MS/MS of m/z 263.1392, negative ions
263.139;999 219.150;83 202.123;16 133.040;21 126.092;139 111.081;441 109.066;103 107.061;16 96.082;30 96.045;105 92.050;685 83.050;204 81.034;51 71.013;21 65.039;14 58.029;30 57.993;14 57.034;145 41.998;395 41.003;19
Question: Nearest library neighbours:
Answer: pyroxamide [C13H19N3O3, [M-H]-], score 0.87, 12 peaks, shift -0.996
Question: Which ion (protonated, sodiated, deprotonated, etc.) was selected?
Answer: [M-H]-
Question: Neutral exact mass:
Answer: 264.1474
Question: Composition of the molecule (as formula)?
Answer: C14H20N2O3
Question: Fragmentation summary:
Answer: 111.081 C7H11O-; 92.050 C6H6N-; 83.050 C5H7O-; 57.034 C3H5O-; 41.998 CNO-
Question: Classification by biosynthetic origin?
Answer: Amino acids and Peptides / Small peptides
Question: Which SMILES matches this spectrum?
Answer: c1cccc(NC(=O)CCCCCCC(=O)NO)c1
Question: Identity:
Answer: Vorinostat
Question: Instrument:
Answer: Orbitrap ID-X, MSn scans merged into one pseudo-MS2
Question: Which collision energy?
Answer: stepped or merged NCE 20/30/40/60
